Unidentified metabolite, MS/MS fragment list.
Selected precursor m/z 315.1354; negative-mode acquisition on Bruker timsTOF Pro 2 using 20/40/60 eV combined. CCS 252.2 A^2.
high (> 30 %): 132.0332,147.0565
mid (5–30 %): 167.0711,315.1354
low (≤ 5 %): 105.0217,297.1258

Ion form [M-H]-; neutral M computed as 315.1354 + 1.0073 = 316.1427.
Accurate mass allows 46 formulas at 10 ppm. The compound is C17H20N2O4 (+1.2 ppm, 9 rings plus double bonds).
Taking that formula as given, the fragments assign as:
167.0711 C9H11O3-, loss of C8H8N2O
147.0565 C8H7N2O-, loss of C9H12O3
132.0332 C7H4N2O-, loss of C10H15O3
Observed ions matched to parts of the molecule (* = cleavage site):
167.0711 *C(=O)CC1(C(=O)O)CCCCC1
147.0565 *Nc1cc(C#N)ccc1OC
132.0332 *Nc1cc(C#N)ccc1O*
Compound: COc1ccc(C#N)cc1NC(=O)CC1(C(=O)O)CCCCC1; Formula: C17H20N2O4
